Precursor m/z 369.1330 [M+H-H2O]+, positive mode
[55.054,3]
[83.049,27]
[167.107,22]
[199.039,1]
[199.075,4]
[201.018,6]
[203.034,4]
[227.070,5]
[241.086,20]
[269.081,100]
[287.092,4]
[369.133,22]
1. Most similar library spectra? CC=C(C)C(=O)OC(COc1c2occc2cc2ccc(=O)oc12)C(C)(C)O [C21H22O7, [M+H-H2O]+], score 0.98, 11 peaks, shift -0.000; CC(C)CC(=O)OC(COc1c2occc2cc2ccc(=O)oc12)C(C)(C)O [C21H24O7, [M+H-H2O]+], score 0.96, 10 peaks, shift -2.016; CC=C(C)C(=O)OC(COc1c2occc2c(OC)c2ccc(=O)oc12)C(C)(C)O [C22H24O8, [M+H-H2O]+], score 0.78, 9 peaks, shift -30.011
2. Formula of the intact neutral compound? C21H22O7
3. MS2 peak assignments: 269.081 C16H13O4+; 167.107 C10H15O2+; 83.049 C5H7O+
4. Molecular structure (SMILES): CC=C(C)C(=O)OC(C)(C)C(O)COc1c2occc2cc2ccc(=O)oc12
5. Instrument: Orbitrap ID-X
6. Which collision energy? NCE 15%
